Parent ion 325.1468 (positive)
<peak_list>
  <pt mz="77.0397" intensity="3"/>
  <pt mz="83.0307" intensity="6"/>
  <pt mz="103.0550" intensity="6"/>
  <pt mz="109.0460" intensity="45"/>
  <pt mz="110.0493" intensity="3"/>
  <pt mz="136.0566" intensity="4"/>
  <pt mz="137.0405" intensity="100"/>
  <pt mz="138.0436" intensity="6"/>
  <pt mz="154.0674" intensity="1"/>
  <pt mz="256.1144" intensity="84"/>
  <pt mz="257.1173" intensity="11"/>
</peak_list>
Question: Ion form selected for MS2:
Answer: [M+H]+
Question: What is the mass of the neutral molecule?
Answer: 324.1386
Question: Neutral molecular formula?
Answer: C18H17FN4O
Question: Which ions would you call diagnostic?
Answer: 109.0460 = fluorobenzyl
Question: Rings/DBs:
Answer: 12
Question: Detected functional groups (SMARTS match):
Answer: amide; benzene ring; aryl fluoride
Question: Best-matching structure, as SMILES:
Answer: c1(C(Cn2cncn2)NC(=O)c2ccc(C)c(F)c2)ccccc1
Question: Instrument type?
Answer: Bruker timsTOF Pro 2
Question: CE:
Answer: 20/40/60 eV combined
Question: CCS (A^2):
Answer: 261.4
